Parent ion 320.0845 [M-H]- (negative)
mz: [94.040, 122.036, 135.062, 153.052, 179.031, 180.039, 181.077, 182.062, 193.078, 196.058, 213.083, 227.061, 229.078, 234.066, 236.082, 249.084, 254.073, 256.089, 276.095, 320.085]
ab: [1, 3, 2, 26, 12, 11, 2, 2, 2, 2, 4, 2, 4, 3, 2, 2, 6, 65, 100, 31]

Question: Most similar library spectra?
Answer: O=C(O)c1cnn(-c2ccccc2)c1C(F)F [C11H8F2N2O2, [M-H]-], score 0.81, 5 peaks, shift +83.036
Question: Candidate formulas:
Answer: C8H21FN3O5PS (-1.8 ppm), C15H13F2N3O3 (-2.2 ppm), C15H16FN3O2S (-9.2 ppm); 63 CHNOPSFCl formulas within 10 ppm
Question: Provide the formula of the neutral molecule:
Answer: C15H13F2N3O3
Question: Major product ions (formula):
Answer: 276.095 C14H12F2N3O-; 256.089 C14H11FN3O-; 254.073 C14H9FN3O-; 179.031 C10H5F2O-; 153.052 C9H7F2-
Question: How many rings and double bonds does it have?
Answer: 10
Question: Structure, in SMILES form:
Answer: O=C(O)Cn1cc(NC(=O)C2CC2c2ccc(F)c(F)c2)cn1
Question: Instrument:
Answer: Bruker timsTOF Pro 2
Question: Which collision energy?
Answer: 20 eV
Question: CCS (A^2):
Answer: 180.3
